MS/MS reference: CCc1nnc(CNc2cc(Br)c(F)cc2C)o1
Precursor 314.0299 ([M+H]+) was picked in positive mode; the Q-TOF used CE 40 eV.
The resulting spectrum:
Ion at 99.0562, int. 30 <C4H7N2O+>
Ion at 136.0562, int. 19 <C8H7FN+>
Ion at 137.0644, int. 11 <C8H8FN+>
Ion at 186.9560, int. 5 <C7H5BrF+>
Ion at 215.9824, int. 100 <C8H8BrFN+>
Collision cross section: 163.3
